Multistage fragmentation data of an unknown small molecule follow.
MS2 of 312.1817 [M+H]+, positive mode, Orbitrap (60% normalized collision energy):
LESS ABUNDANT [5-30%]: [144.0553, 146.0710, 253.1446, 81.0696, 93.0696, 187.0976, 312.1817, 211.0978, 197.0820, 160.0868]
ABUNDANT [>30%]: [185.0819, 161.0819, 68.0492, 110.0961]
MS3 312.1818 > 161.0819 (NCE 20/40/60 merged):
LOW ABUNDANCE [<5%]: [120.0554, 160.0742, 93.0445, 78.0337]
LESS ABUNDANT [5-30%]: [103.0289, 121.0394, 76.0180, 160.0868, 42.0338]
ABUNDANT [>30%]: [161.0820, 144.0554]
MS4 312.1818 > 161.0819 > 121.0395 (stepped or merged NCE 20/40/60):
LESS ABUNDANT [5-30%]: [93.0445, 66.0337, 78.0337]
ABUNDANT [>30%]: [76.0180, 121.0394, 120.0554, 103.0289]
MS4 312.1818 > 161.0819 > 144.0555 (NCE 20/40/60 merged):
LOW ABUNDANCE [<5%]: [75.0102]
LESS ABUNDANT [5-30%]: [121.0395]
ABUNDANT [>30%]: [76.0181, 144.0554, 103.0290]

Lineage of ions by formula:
C17H22N5O+ -(C9H13NO)-> C8H9N4+ -(H3N)-> C8H6N3+
What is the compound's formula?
C17H21N5O
SMILES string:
CC(=O)N1CC2CC(C)N(c3nc(C)nc4cnccc34)C2C1
